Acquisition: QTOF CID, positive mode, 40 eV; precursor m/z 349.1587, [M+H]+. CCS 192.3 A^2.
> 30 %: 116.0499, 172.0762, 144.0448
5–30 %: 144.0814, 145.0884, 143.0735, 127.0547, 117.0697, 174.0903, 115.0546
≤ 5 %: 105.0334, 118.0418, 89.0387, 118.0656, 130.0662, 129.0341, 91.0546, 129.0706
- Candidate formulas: C18H24N2O3S (+1.9 ppm), C16H26F2N2S2 (+2.5 ppm), C14H24N2O8 (-5.3 ppm), C11H27ClFN4O3P (+6.0 ppm), C15H26Cl2N4O (+8.8 ppm); 67 CHNOPSFCl formulas within 10 ppm
- MolecularFormula: C18H24N2O3S
- Fragment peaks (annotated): 172.0762 C11H10NO+; 144.0448 C9H6NO+; 116.0499 C8H6N+
- Do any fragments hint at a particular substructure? 105.0334 = benzoyl
- Substructures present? amide; sulfonamide; benzene ring
- Structure, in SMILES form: O=C(NC1CC1)c1ccc(CN(C2CC2)S(=O)(=O)CC2CC2)cc1
- Structure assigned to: N-cyclopropyl-4-[(N-cyclopropylcyclopropylmethanesulfonamido)methyl]benzamide
